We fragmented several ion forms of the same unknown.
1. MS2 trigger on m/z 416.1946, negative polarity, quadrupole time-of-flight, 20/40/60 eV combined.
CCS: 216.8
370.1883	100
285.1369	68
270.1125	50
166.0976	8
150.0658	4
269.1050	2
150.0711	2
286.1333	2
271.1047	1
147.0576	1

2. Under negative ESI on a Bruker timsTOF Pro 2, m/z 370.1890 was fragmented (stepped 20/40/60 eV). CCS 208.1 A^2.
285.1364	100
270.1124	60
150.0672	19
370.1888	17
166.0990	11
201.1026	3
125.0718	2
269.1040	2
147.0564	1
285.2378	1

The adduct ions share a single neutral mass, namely 371.1964 from 416.1946 as [M+HCOO]-; 371.1963 from 370.1890 as [M-H]-.
Q: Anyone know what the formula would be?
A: C19H25N5O3
Q: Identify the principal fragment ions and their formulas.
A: from the [M-H]- precursor, 285.1364 C15H17N4O2-, 166.0990 C8H12N3O-, 150.0672 C7H8N3O-
Q: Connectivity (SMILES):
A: Cc1noc(C2CCN(C(=O)c3ccc(NC(=O)NC(C)C)cc3)CC2)n1
Q: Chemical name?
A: 1-{4-[4-(3-methyl-1,2,4-oxadiazol-5-yl)piperidine-1-carbonyl]phenyl}-3-(propan-2-yl)urea
